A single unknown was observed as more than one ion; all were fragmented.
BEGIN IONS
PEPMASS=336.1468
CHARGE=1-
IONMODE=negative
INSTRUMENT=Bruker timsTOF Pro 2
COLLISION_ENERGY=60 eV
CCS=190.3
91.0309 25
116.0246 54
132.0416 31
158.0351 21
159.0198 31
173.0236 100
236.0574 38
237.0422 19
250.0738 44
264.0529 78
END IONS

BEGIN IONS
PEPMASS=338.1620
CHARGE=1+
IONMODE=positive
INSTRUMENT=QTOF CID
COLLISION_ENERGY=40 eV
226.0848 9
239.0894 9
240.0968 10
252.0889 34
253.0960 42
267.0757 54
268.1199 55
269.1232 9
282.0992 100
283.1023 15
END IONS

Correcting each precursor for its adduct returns 337.1541 from 336.1468 as [M-H]-; 337.1547 from 338.1620 as [M+H]+.
{"formula": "C18H19N5O2", "fragments": "from the [M-H]- precursor, 264.0529 C13H6N5O2-; 250.0738 C13H8N5O-; 236.0574 C12H6N5O-; 116.0246 C6H2N3-", "smiles": "CN1C(=O)C(C)(C)COc2ccc(Nc3ncnc4[nH]ccc34)cc21"}
